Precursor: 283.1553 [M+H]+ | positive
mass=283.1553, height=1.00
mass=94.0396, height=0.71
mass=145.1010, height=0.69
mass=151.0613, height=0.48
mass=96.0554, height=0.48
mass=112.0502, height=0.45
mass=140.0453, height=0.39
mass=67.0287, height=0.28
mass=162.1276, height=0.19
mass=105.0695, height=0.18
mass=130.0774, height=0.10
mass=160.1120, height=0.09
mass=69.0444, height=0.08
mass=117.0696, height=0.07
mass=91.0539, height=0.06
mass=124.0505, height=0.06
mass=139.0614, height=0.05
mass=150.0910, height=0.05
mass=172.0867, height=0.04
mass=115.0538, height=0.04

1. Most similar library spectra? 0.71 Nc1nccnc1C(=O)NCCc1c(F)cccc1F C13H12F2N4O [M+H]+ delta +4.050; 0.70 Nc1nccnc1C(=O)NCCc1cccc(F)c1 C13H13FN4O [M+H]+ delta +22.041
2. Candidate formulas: C16H18N4O (-0.1 ppm), C12H23FO6 (+0.6 ppm), C16H26S2 (+1.5 ppm), C15H22O5 (+4.6 ppm); 9 CHNOPSFCl formulas within 5 ppm
3. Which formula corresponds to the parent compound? C16H18N4O
4. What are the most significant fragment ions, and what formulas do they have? 162.1276 C11H16N+; 160.1120 C11H14N+; 151.0613 C6H7N4O+; 145.1010 C11H13+; 130.0774 C10H10+; 105.0695 C8H9+; 96.0554 C4H6N3+; 94.0396 C4H4N3+
5. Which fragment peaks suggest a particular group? 91.0539 = benzyl/tropylium
6. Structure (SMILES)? N1(C(=O)c2nccnc2N)CCC(c2ccccc2C)C1
7. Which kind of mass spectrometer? Orbitrap ID-X
8. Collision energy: merged NCE 20/30/60
